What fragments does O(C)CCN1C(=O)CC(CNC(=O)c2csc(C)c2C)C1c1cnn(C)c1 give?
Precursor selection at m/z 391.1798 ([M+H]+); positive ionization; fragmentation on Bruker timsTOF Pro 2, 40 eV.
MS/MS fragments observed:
94.066; 4 = C6H8N+ | 95.061; 7 = C5H7N2+ | 96.045; 5 = C5H6NO+ | 109.076; 4 = C6H9N2+ | 110.060; 6 = C6H8NO+ | 111.026; 4 = C6H7S+ | 119.060; 5 = C7H7N2+ | 121.076; 38 = C7H9N2+ | 124.076; 10 = C7H10NO+ | 133.076; 47 = C8H9N2+ | 135.092; 11 = C8H11N2+ | 139.022; 77 = C7H7OS+ | 142.087; 29 = C7H12NO2+ | 149.071; 18 = C8H9N2O+ | 154.087; 100 = C8H12NO2+ | 161.071; 28 = C9H9N2O+ | 176.119; 8 = C10H14N3+ | 192.114; 40 = C10H14N3O+ | 204.114; 79 = C11H14N3O+ | 224.140; 20 = C11H18N3O2+
